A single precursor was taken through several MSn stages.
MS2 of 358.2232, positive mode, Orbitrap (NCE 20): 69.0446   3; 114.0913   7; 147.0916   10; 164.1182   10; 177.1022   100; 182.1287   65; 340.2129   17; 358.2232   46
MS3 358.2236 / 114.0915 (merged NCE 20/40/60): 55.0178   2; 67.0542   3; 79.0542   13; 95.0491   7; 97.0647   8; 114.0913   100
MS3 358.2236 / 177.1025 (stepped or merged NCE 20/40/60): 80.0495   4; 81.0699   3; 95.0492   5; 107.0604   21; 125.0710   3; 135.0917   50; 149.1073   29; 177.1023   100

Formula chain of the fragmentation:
C19H28N5O2+, minus C13H16N4O gives C6H12NO+
C19H28N5O2+, minus C9H15N3O gives C10H13N2O+
What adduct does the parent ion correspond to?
[M+H]+
Provide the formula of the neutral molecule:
C19H27N5O2
Give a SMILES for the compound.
O=C(CCc1n[nH]c2c1CCCC2)NC1CC(Cn2cccn2)CC1O
